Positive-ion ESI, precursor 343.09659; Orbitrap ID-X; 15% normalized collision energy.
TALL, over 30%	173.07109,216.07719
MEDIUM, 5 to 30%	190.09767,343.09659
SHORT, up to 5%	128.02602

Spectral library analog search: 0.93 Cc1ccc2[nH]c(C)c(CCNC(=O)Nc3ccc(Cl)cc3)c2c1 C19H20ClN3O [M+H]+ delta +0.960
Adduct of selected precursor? [M+H]+
Neutral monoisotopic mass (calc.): 342.0884
Based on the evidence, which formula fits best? C17H15ClN4O2
Report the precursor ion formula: C17H16ClN4O2+
Label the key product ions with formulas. 216.07719 C11H10N3O2+, 190.09767 C10H12N3O+, 173.07109 C10H9N2O+
What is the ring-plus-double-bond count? 12
Can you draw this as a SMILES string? Cn1nc(CNC(=O)Nc2ccccc2Cl)c2ccccc2c1=O
